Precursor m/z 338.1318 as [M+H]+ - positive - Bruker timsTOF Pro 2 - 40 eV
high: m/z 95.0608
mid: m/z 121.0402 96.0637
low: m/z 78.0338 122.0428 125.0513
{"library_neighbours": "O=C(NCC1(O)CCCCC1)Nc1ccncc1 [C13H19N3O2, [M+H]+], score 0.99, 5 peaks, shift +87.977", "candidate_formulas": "C16H17F2N3O3 (+2.2 ppm), C12H16FN9S (+3.5 ppm), C9H20FN9S2 (-6.5 ppm); 59 CHNOPSFCl formulas within 10 ppm", "formula": "C16H17F2N3O3", "groups": "methoxy, urea, benzene ring, pyridine", "smiles": "COc1ccc(CCNC(=O)Nc2ccncc2)cc1OC(F)F"}
